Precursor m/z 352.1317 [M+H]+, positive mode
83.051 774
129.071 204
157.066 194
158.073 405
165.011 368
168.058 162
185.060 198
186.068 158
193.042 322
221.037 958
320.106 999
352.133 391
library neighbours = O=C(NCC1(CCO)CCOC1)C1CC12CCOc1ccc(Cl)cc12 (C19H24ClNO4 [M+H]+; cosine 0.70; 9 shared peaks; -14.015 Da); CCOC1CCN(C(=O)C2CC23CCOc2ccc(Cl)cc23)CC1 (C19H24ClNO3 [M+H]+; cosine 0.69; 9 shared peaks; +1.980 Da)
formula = C18H22ClNO4
precursor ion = C18H23ClNO4+
fragments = 320.106 C17H19ClNO3+, 221.037 C12H10ClO2+, 193.042 C11H10ClO+, 165.011 C9H6ClO+, 83.051 C5H7O+
neutral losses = CH4O (methanol) to 320.106
smiles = COC1(CNC(=O)C2CC23CCOc2ccc(Cl)cc23)CCOC1
instrument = Bruker timsTOF Pro 2
collision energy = 20/40/60 eV combined
ccs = 187.0
